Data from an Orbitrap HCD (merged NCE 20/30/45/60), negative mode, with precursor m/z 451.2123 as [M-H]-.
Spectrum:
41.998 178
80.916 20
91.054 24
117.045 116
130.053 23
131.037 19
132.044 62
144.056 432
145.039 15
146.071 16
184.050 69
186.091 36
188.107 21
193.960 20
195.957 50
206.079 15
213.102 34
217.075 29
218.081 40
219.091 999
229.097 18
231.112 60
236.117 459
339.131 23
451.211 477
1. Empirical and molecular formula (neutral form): C28H28N4O2
2. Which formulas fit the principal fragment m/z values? 236.117 C15H14N3-; 231.112 C13H15N2O2-; 219.091 C15H11N2-; 213.102 C13H13N2O-; 184.050 C10H6N3O-; 144.056 C8H6N3-; 117.045 C7H5N2-; 41.998 CNO-
3. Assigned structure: CC(C)C(C(=O)NC(Cc1ccccc1)c1nc2ccccc2[nH]1)N1Cc2ccccc2C1=O
